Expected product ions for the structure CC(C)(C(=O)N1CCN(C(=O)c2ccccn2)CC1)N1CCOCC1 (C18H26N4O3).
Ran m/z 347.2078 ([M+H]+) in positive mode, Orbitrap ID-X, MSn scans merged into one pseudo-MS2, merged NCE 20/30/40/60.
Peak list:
dominant, over 30%: [128.1068]
intermediate, 5 to 30%: [42.0339, 84.0807]
minor, up to 5%: [44.0495, 56.0494, 68.0494, 69.0572, 347.2078]
